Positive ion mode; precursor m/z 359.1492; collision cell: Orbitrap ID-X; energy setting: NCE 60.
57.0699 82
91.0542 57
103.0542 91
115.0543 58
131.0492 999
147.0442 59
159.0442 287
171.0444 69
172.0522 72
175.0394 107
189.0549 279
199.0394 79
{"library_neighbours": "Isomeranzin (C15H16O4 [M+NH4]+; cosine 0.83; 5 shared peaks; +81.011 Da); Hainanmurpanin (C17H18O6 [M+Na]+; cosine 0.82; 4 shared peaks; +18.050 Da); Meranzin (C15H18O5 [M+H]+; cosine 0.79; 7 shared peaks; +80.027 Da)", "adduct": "[M+H]+", "neutral_mass": "358.1416", "candidate_formulas": "C12H24ClFN4O5 (0.0 ppm), C20H22O6 (+0.8 ppm), C14H15FN10O (+1.4 ppm), C15H23ClF4N2O (-4.4 ppm), C15H22F4O5 (+4.4 ppm); 41 CHNOPSFCl formulas within 5 ppm", "formula": "C20H22O6", "fragments": "189.0549 C11H9O3+; 159.0442 C10H7O2+; 131.0492 C9H7O+", "class": "Phenylpropanoids and polyketides > Coumarins and derivatives", "smiles": "C=C1COC(c2c(OC)ccc3ccc(=O)oc23)C1OC(=O)CC(C)C"}
